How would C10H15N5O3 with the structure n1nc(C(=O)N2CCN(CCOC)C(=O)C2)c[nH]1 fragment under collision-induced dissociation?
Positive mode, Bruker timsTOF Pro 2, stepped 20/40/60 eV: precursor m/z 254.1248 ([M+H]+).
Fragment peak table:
70.029 / 16 (C3H4NO+) | 95.061 / 4 (C5H7N2+) | 96.020 / 25 (C3H2N3O+) | 97.077 / 4 (C5H9N2+) | 113.071 / 8 (C5H9N2O+) | 125.071 / 24 (C6H9N2O+) | 127.087 / 10 (C6H11N2O+) | 139.061 / 7 (C5H7N4O+) | 164.082 / 11 | 166.098 / 14 | 170.129 / 12 | 181.098 / 6 | 194.094 / 11 | 222.099 / 100 (C9H12N5O2+) | 226.120 / 5 | 254.125 / 6 (C10H16N5O3+)
